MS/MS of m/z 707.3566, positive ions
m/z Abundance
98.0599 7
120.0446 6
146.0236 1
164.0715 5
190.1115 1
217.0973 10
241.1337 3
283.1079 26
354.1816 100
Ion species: [2M+H]+. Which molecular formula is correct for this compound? C20H23N3O3. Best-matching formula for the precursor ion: C40H47N6O6+. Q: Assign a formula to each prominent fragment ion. 354.1816 C20H24N3O3+; 283.1079 C16H15N2O3+; 217.0973 C12H13N2O2+. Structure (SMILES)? O=C(Nc1ccc(C(=O)N2CCCC2)cc1)c1noc2c1CCCCC2. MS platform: Bruker timsTOF Pro 2. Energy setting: 60 eV. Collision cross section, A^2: 278.4.
